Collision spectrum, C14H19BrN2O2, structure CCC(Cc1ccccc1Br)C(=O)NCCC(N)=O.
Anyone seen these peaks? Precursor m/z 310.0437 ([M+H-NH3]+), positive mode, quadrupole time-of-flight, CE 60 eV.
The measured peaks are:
63.0232:30 89.0388:225 90.0472:565 168.9645:999
CCS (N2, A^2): 156.2
